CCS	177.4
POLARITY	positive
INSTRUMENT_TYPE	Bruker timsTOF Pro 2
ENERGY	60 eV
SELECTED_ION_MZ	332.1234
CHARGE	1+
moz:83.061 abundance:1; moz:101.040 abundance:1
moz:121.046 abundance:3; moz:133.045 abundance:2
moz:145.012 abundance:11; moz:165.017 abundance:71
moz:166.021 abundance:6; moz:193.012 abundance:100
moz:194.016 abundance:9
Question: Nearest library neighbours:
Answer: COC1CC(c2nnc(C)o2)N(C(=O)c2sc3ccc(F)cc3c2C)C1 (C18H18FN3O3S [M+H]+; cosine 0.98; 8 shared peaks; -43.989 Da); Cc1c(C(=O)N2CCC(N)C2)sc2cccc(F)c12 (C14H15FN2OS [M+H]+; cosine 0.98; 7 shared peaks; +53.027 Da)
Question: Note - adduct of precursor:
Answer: [M+H]+
Question: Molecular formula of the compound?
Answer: C17H18FN3OS
Question: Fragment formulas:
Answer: 193.012 C10H6FOS+, 165.017 C9H6FS+
Question: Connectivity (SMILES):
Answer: Cc1c(C(=O)NCCCn2ccnc2C)sc2cccc(F)c12
